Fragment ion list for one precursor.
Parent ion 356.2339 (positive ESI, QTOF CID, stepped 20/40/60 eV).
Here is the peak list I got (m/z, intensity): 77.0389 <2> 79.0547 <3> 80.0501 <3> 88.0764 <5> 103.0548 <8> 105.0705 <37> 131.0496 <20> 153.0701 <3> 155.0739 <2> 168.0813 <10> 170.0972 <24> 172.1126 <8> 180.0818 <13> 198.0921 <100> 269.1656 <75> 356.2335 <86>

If [M+H]+ is correct, the neutral compound is 356.2339 - 1.0073 = 355.2266 Da.
Q: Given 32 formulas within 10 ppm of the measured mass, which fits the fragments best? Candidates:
C21H29N3O2 +1.8 ppm, 100%
C16H30ClN7 +4.2 ppm, 79%
C17H25N9 +9.4 ppm, 92%
Assigning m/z 88.0764 as C4H10NO+ works for C21H29N3O2; the same peak has no subformula in C17H25N9.
Taking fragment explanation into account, C21H29N3O2 ranks highest (+1.8 ppm; RDBE 9).
Annotated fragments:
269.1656 C17H21N2O+, loss of morpholine (C4H9NO)
198.0921 C13H12NO+, loss of C8H18N2O
180.0818 C13H10N+, loss of C8H20N2O2
172.1126 C12H14N+, loss of C9H16N2O2
170.0972 C12H12N+, loss of C9H18N2O2
168.0813 C12H10N+, loss of C9H20N2O2
105.0705 C8H9+, loss of C13H21N3O2
103.0548 C8H7+, loss of C13H23N3O2
88.0764 C4H10NO+, loss of C17H20N2O
Output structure c1(CCn2cccc2C(=O)NCC(C)(C)N2CCOCC2)ccccc1, formula C21H29N3O2.
